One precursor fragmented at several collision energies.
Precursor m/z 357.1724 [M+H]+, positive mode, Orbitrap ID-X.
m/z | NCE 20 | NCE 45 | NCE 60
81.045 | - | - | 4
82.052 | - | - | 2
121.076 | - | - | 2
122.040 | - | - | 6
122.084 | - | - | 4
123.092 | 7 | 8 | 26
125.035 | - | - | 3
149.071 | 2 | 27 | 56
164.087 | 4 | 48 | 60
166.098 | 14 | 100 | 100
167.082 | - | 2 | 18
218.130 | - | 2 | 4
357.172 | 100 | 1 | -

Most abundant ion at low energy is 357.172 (C19H22FN4O2+); at high energy it is 166.098 (C8H12N3O+).
Product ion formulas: 166.098 C8H12N3O+; 164.087 C10H11FN+; 149.071 C8H9N2O+; 123.092 C7H11N2+
Elemental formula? C19H21FN4O2
Tentative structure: O=C(NC1CCCN(c2ccccc2F)C1=O)c1cnc2n1CCCC2
